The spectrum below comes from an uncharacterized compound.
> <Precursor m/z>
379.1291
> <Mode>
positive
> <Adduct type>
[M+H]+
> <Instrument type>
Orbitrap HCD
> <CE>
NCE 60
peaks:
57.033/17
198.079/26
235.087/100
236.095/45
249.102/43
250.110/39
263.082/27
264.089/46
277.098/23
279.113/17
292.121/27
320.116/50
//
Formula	C21H18N2O5
Smiles	CCC1(O)C(=O)OCc2c1cc1n(c2=O)Cc2cc3c(OC)cccc3nc2-1
Name	9-Methoxycamptothecin
